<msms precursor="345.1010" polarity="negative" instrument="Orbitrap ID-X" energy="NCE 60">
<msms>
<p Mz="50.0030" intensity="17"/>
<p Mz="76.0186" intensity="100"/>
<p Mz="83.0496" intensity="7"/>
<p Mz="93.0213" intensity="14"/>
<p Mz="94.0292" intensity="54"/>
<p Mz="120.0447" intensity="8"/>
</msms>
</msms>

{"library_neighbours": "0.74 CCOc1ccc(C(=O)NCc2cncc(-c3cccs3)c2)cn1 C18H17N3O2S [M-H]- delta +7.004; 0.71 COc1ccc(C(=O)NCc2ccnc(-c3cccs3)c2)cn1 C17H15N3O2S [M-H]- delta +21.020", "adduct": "[M-H]-", "formula": "C18H19ClN2O3", "fragments": "94.0292 C5H4NO-; 83.0496 C5H7O-; 76.0186 C5H2N-", "groups": "amide; benzene ring; pyridine; aryl chloride", "smiles": "O=C(NCc1ccc(Cl)cc1)c1ccc(OCC2CCCO2)nc1"}
